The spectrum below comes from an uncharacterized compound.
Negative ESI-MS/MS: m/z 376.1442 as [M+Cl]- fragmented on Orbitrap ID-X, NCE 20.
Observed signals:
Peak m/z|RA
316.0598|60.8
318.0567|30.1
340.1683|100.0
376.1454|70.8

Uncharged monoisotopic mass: 341.1739. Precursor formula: C19H23ClN3O3-. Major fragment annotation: 340.1683 C19H22N3O3-. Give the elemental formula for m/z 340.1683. C19H22N3O3-. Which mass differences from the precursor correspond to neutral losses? ClH (hydrogen chloride) to 340.1683. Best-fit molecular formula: C19H23N3O3. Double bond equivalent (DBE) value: 10. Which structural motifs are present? amide; benzene ring; pyridine. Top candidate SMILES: Cc1cccc(OCC(=O)NCCCNC(=O)c2ccc(C)nc2)c1.
